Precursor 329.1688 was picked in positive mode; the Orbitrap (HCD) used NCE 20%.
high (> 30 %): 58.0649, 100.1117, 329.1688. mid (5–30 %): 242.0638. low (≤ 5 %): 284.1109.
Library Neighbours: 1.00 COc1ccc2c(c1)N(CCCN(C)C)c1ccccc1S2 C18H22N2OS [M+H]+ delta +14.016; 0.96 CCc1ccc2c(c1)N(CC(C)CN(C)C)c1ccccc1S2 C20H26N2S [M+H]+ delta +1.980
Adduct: [M+H]+
Neutral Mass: 328.1609
Formula: C19H24N2OS
Diagnostic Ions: 58.0649 = dimethyliminium
Class: Phenothiazines
Smiles: COc1ccc2c(c1)N(CC(C)CN(C)C)c1ccccc1S2
Name: Levomepromazine
